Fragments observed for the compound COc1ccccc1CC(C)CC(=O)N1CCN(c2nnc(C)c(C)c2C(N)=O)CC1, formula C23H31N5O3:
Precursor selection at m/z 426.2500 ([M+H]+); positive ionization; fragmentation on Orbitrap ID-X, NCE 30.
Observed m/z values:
121.0650 3%, 173.0965 2%, 191.1070 11%, 193.1088 3%, 219.1246 7%, 236.1510 100%
